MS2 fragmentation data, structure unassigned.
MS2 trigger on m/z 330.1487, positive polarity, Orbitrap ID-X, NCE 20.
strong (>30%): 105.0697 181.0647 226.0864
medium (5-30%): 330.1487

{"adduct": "[M+H]+", "neutral_mass": "329.1416", "precursor_ion": "C22H20NO2+", "fragments": "226.0864 C14H12NO2+, 181.0647 C13H9O+, 105.0697 C8H9+", "formula": "C22H19NO2", "rdbe": "14", "groups": "amide, benzene ring", "smiles": "CC(NC(=O)C1c2ccccc2Oc2ccccc21)c1ccccc1"}
